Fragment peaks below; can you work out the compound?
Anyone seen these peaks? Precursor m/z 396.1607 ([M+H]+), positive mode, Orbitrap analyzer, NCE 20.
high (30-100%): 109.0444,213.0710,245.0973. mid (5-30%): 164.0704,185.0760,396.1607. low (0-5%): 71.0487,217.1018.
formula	C23H22FNO4
smiles	COc1cccc(CNCc2ccc(C(=O)O)cc2)c1OCc1ccccc1F
